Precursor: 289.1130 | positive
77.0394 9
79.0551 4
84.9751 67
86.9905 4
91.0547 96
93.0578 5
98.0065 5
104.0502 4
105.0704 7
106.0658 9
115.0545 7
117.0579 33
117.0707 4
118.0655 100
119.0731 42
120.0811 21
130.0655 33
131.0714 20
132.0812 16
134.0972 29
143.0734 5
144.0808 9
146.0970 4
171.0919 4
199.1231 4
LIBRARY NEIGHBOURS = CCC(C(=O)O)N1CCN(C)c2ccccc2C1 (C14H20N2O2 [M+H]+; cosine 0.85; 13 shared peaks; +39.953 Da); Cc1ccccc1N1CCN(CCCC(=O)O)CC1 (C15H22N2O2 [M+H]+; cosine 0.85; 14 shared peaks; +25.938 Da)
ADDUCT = [M+H]+
NEUTRAL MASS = 288.1045
CANDIDATE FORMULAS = C15H22Cl2O (+3.3 ppm), C14H16N4OS (+4.3 ppm), C13H15F3N2O2 (-9.9 ppm); 36 CHNOPSFCl formulas within 10 ppm
FORMULA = C14H16N4OS
PRECURSOR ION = C14H17N4OS+
FRAGMENTS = 130.0655 C9H8N+, 119.0731 C8H9N+, 118.0655 C8H8N+, 117.0579 C8H7N+, 91.0547 C7H7+
SMILES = N1(c2ccccc2C)CCN(C(=O)c2cnns2)CC1
INSTRUMENT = Bruker timsTOF Pro 2
COLLISION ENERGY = 60 eV
CCS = 169.8
